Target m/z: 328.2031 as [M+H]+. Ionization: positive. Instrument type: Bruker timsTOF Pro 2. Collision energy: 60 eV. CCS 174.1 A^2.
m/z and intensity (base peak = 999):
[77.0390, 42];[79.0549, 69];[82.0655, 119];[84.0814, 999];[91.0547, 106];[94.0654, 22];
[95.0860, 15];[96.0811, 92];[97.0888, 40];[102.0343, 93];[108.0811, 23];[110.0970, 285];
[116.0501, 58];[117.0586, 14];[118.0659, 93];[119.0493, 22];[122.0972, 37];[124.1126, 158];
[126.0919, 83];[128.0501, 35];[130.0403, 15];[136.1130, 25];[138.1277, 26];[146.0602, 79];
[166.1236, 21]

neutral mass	327.1947
precursor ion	C19H26N3O2+
fragments	124.1126 C8H14N+, 110.0970 C7H12N+, 84.0814 C5H10N+
formula	C19H25N3O2
rdbe	9
groups	amide, tertiary amine, nitrile, benzene ring, pyrrolidine
smiles	C1(C2CCCN2C(=O)C(C)Oc2cccc(C#N)c2)CCCN1C
